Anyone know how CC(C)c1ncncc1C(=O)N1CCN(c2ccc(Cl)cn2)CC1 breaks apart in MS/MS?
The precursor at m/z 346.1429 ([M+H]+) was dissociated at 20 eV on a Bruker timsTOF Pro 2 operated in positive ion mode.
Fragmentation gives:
[
#1 (149.0712,71) [C8H9N2O+]
#2 (151.0869,20) [C8H11N2O+]
#3 (155.0377,2) [C7H8ClN2+]
#4 (196.0640,7) [C9H11ClN3+]
#5 (198.0795,39) [C9H13ClN3+]
#6 (302.1057,5)
#7 (346.1432,100) [C17H21ClN5O+]
]
